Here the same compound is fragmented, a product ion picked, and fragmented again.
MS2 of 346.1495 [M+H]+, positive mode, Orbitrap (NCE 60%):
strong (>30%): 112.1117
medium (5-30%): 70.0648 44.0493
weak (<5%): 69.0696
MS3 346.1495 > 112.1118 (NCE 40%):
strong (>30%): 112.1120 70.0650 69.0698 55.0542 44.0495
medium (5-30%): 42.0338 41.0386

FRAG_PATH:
C17H21FN5S+ -(C10H7FN4S)-> C7H14N+
1. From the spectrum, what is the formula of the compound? C17H20FN5S
2. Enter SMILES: CC1CCN(Cc2nnc3n2N=C(c2ccc(F)cc2)CS3)CC1
